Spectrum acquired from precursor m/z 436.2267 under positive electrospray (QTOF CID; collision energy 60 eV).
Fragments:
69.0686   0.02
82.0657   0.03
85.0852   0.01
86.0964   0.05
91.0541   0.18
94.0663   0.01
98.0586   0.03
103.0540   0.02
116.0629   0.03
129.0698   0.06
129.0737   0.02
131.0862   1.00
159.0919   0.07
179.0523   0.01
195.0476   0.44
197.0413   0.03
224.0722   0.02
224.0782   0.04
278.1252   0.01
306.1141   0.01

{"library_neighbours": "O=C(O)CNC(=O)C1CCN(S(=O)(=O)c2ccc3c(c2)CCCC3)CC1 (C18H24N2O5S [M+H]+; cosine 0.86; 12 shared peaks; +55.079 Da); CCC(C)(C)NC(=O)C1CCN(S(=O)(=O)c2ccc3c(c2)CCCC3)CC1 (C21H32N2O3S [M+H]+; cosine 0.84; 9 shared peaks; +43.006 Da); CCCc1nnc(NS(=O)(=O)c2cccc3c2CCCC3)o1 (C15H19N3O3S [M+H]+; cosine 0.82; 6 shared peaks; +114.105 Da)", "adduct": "[M+H]+", "formula": "C22H33N3O4S", "fragments": "195.0476 C10H11O2S+; 131.0862 C10H11+; 129.0698 C10H9+; 91.0541 C7H7+; 86.0964 C5H12N+", "name": "(2S)-3,3-dimethyl-2-{[1-(5,6,7,8-tetrahydronaphthalene-2-sulfonyl)piperidin-4-yl]formamido}butanamide", "smiles": "CC(C)(C)C(NC(=O)C1CCN(S(=O)(=O)c2ccc3c(c2)CCCC3)CC1)C(N)=O"}
